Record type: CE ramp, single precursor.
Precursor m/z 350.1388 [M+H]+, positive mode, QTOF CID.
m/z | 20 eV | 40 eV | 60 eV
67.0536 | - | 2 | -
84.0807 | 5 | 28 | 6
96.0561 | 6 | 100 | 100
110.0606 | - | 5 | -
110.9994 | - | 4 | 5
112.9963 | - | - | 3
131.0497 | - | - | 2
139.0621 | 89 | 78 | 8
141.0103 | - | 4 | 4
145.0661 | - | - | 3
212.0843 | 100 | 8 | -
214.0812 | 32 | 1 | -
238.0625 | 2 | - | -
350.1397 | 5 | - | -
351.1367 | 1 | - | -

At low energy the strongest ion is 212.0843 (C11H15ClNO+), but at high energy 96.0561 (C4H6N3+) outgrows it.
fragments: 212.0843 C11H15ClNO+, 139.0621 C5H7N4O+, 96.0561 C4H6N3+, 84.0807 C5H10N+
formula: C16H20ClN5O2
smiles: Cn1ncnc1CNC(=O)N1CCC(Oc2ccccc2Cl)CC1
name: 4-(2-chlorophenoxy)-N-[(1-methyl-1H-1,2,4-triazol-5-yl)methyl]piperidine-1-carboxamide
